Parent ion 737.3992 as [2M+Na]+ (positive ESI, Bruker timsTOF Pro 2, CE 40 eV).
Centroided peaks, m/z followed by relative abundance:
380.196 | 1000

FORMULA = C20H27N3O3
RDBE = 9
